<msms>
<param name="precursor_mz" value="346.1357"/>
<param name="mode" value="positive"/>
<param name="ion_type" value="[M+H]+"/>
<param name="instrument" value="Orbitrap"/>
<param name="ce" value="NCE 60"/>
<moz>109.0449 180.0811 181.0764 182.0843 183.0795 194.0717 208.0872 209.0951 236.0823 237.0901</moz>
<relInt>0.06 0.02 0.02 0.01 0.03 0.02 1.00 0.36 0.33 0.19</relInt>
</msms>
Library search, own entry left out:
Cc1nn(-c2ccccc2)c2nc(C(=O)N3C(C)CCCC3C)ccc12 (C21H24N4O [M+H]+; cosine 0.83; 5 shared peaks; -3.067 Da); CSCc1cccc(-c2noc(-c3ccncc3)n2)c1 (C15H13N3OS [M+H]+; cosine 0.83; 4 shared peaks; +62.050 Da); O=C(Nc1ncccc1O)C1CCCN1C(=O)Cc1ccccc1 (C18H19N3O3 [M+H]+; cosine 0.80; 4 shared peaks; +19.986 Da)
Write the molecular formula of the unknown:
C21H16FN3O
Rings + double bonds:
15
What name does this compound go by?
LolCDE-IN-1
Predicted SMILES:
Fc1ccc(COc2cccc(-c3[nH]ncc3-c3ccncc3)c2)cc1
